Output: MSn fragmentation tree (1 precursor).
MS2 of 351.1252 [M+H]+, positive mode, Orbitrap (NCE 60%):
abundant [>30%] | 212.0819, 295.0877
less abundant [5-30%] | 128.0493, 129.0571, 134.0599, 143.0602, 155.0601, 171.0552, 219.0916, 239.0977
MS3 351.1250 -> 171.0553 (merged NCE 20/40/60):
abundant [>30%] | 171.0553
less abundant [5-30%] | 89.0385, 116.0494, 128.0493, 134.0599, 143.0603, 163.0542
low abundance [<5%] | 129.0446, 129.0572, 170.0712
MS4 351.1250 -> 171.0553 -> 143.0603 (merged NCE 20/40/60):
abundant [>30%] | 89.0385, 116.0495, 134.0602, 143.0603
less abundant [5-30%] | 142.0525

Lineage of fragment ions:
C19H16FN4O2+ -(C9H9FN2O)-> C10H7N2O+ -(CO)-> C9H7N2+
Top-ranked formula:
C19H15FN4O2
Which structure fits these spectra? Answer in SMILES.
Cc1nnc(-c2ccc3ccn(CC(=O)Nc4ccccc4F)c3c2)o1
